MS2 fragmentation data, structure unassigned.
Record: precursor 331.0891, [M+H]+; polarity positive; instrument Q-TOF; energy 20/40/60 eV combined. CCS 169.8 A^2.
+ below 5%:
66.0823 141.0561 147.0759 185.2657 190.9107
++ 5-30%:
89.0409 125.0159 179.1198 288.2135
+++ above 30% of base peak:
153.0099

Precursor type [M+H]+; M(neutral) = 331.0891 - 1.0073 = 330.0818 Da.
84 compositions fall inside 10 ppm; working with C14H19ClN2O3S (+4.0 ppm; RDBE 6).
Explained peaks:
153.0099 C8H6ClO+, loss of C6H14N2O2S
125.0159 C7H6Cl+, loss of C7H14N2O3S; chlorobenzyl
These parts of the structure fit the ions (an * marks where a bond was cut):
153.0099 *C(=O)c1ccc(Cl)cc1C
125.0159 *c1ccc(Cl)cc1C
With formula C14H19ClN2O3S, the structure that explains the spectrum is CCNS(=O)(=O)C1CCN(C(=O)c2ccc(Cl)cc2C)C1.
